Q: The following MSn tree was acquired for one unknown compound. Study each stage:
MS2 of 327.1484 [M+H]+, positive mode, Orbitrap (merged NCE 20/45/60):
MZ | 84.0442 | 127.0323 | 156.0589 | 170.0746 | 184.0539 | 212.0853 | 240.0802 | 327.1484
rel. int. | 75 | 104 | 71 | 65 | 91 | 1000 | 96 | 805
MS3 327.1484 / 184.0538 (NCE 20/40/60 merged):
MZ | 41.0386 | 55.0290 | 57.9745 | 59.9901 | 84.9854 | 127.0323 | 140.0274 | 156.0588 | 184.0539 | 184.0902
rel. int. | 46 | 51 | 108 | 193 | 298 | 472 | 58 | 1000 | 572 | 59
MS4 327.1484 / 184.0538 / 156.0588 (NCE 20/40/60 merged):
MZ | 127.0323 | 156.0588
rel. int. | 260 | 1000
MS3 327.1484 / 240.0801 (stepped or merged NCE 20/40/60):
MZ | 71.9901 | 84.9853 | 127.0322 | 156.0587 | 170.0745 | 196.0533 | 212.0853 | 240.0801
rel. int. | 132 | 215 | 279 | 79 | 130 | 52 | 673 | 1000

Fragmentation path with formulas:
C14H23N4O3S+, minus C7H13NO2 gives C7H10N3OS+, minus CO gives C6H10N3S+
C14H23N4O3S+, minus C4H9NO gives C10H14N3O2S+
Best-fit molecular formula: C14H22N4O3S. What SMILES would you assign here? CC(C)c1nnc(N2CCOC(C(=O)N3CCOCC3)C2)s1.
